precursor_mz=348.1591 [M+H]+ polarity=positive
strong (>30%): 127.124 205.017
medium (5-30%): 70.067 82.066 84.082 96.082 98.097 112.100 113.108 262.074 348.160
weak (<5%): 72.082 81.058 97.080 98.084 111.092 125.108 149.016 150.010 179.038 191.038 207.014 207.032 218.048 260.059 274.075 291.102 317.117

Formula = C17H22ClN5O
Precursor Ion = C17H23ClN5O+
Fragments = 205.017 C10H6ClN2O+; 127.124 C7H15N2+; 113.108 C6H13N2+; 96.082 C6H10N+; 84.082 C5H10N+
Smiles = O=C(NCC1CN(C)CCN1C)c1cc(-c2ccccc2Cl)[nH]n1
Name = 5-(2-chlorophenyl)-N-[(1,4-dimethylpiperazin-2-yl)methyl]-1H-pyrazole-3-carboxamide
Instrument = Bruker timsTOF Pro 2
Collision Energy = 40 eV
Ccs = 187.4
